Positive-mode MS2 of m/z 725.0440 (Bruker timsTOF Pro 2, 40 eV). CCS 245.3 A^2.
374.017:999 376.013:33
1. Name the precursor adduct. [2M+Na]+
2. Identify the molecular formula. C15H14ClN3OS2
